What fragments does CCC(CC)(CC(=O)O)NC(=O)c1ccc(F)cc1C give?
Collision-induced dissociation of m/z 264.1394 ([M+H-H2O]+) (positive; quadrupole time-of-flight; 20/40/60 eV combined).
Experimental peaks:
{Ion at 111.081, int. 100 <C7H11O+>; Ion at 109.046, int. 34 <C7H6F+>; Ion at 137.038, int. 21; Ion at 69.033, int. 11 <C4H5O+>; Ion at 83.030, int. 11; Ion at 176.124, int. 7}
